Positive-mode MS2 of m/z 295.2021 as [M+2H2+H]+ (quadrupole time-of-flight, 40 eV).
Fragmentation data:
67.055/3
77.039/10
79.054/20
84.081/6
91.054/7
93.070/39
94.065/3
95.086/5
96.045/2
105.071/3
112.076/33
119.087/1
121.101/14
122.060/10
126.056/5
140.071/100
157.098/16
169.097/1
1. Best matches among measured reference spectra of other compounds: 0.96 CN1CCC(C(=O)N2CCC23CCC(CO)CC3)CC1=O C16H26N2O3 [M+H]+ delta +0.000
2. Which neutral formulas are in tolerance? C16H22N2O3 (+1.7 ppm), C14H27O4P (-4.0 ppm), C16H22F4 (-7.7 ppm); 14 CHNOPSFCl formulas within 10 ppm
3. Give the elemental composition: C16H22N2O3
4. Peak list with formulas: 140.071 C7H10NO2+, 112.076 C6H10NO+, 93.070 C7H9+
5. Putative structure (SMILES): O=C1OCCN1CCCN1CCCC1c1ccc(O)cc1
